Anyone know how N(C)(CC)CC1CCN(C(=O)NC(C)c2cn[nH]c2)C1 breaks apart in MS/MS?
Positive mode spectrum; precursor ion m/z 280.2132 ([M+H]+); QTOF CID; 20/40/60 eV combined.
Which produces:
[72.082, 9%][C4H10N+] [84.082, 3%][C5H10N+] [95.061, 33%][C5H7N2+] [127.087, 2%][C6H11N2O+] [143.155, 3%][C8H19N2+] [169.134, 47%][C9H17N2O+]
[186.161, 100%][C9H20N3O+] [280.214, 12%][C14H26N5O+]
CCS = 164.2
